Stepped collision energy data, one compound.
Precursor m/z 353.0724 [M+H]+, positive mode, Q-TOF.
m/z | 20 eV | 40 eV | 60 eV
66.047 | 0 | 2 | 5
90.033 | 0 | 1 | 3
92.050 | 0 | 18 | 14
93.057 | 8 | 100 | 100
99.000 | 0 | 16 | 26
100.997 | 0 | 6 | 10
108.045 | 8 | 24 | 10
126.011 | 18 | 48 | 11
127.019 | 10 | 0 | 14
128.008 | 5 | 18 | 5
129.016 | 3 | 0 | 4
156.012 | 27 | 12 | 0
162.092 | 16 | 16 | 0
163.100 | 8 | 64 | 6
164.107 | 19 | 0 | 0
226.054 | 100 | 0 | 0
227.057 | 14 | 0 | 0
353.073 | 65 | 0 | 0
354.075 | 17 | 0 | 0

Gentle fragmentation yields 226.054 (C10H12NO3S+) as the main ion, while stronger fragmentation makes 93.057 (C6H7N+) the main ion.
Elemental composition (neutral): C16H17ClN2O3S. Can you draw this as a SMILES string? CCCC(=O)Nc1ccc(S(=O)(=O)Nc2ccc(Cl)cc2)cc1.
